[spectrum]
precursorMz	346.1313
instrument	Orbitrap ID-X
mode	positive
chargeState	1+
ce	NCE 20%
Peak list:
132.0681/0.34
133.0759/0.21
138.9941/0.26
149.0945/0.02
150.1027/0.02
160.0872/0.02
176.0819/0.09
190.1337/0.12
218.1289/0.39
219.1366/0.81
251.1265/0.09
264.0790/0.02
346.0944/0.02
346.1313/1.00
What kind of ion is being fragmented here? [M+H]+. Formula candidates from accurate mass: C18H20ClN3O2 (-1.1 ppm), C9H24N5O5PS (+1.3 ppm), C9H22ClFN7O2P (-1.4 ppm), C15H23NO6S (-1.7 ppm); 29 CHNOPSFCl formulas within 5 ppm. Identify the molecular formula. C18H20ClN3O2. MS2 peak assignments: 218.1289 C12H16N3O+, 133.0759 C8H9N2+, 132.0681 C8H8N2+. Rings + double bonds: 10. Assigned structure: CC(C)(Oc1ccc(Cl)cc1)C(=O)NC1CN(c2ccccn2)C1.
